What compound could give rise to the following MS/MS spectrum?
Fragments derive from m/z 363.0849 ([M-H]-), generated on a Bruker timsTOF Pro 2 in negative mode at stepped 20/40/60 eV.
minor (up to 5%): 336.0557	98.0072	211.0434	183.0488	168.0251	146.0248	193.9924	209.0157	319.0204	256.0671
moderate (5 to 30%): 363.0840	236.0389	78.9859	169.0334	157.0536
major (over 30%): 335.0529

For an [M-H]- ion, the uncharged species has mass 363.0849 + 1.0073 = 364.0922 Da.
Only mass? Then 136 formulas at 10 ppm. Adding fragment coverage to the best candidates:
C15H14F2N6OS +1.1 ppm, 92%
C14H21FN2O4S2 -1.4 ppm, 93%
C10H18ClN8O3P -1.7 ppm, 91%
C17H20N2O3S2 +1.8 ppm, 97%
C12H15F3N6O2S -2.1 ppm, 95%
In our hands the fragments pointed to C17H20N2O3S2: +1.8 ppm, RDBE 9.
Identify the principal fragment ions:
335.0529 C15H15N2O3S2-, loss of ethylene (C2H4)
236.0389 C11H10NO3S-, loss of C6H9NS
169.0334 C8H9O2S-, loss of C9H10N2OS
98.0072 C4H4NS-, loss of C13H15NO3S
78.9859 CH3O2S-, loss of C16H16N2OS
Substructures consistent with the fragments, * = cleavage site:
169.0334 *c1cc(S(C)(=O)=O)ccc1C
98.0072 *c1nc(C)cs1
78.9859 *S(C)(=O)=O
Hence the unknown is Cc1csc(C2(NC(=O)c3cc(S(C)(=O)=O)ccc3C)CCC2)n1, corresponding to C17H20N2O3S2.
